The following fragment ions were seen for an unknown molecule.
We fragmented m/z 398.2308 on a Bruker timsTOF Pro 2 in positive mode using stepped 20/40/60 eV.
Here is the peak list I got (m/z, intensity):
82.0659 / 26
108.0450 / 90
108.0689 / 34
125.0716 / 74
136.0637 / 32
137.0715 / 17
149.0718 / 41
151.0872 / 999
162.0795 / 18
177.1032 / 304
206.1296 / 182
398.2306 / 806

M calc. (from [M+H]+): 398.2308 - 1.0073 = 397.2235 Da
Taking C20H27N7O2 from the 50 candidates at 10 ppm (+2.3 ppm error, RDBE 11).
Main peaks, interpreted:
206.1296 C11H16N3O+, loss of C9H12N4O
177.1032 C10H13N2O+, loss of C10H15N5O
151.0872 C8H11N2O+, loss of C12H17N5O
149.0718 C8H9N2O+, loss of C12H19N5O
125.0716 C6H9N2O+, loss of C14H19N5O
108.0689 C6H8N2+, loss of C14H20N5O2
108.0450 C6H6NO+, loss of C14H22N6O
Structure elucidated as COc1ccnc(N2CCN(CC(=O)N3CCN(c4cnccn4)CC3)CC2)c1; its formula is C20H27N7O2.
